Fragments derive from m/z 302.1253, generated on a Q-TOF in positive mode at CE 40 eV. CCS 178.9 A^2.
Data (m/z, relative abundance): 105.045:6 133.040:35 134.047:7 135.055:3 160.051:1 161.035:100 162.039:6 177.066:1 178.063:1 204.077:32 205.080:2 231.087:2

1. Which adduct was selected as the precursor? [M+H]+
2. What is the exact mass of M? 301.1175
3. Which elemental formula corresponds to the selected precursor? C14H16N5O3+
4. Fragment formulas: 204.077 C10H10N3O2+; 161.035 C8H5N2O2+; 135.055 C7H7N2O+; 133.040 C7H5N2O+; 105.045 C6H5N2+
5. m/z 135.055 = C7H7N2O+
6. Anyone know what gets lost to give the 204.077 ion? C4H6N2O
7. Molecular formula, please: C14H15N5O3
8. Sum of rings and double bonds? 10
9. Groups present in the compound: amide, benzene ring, imidazole
10. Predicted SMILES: CCOc1nc2cc(C(=O)NC(C)c3ncon3)ccc2[nH]1
